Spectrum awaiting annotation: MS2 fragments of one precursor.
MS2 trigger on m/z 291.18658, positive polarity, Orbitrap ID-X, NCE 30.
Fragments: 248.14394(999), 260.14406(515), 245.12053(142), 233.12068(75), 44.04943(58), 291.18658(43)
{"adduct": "[M+H]+", "precursor_ion": "C20H23N2+", "fragments": "260.14406 C19H18N+, 248.14394 C18H18N+, 245.12053 C18H15N+", "formula": "C20H22N2", "class": "Organoheterocyclic compounds > Benzocycloheptapyridines", "groups": "tertiary amine; benzene ring; pyridine", "name": "Azatadine", "smiles": "CN1CCC(=C2c3ccccc3CCc3cccnc32)CC1"}
